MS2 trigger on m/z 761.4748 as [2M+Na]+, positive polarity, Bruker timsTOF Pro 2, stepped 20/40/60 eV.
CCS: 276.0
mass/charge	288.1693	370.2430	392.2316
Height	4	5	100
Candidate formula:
C22H31N3O2
Formula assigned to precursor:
C44H62N6NaO4+
Functional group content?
amide, urea, benzene ring, piperidine
Proposed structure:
N1(C(=O)C2CCC(NC(=O)NC3CCC3c3ccccc3)C2)CCCCC1
Name:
3-[(1RS,2RS)-2-phenylcyclobutyl]-1-[(1S,3R)-3-(piperidine-1-carbonyl)cyclopentyl]urea
